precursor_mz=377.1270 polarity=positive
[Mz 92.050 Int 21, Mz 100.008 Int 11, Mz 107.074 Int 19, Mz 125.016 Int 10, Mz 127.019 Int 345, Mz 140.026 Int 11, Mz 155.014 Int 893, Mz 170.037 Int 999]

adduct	[M+H]+
formula	C19H21ClN2O4
smiles	COc1cc(CNC2COc3ccccc3C2)cc(Cl)c1OCC(N)=O
instrument	Bruker timsTOF Pro 2
collision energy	60 eV
ccs	192.3
